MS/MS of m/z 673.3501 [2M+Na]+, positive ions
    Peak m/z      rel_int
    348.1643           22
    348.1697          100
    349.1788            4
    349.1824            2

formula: C19H23N3O2
instrument: Bruker timsTOF Pro 2
collision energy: 40 eV
ccs: 272.7
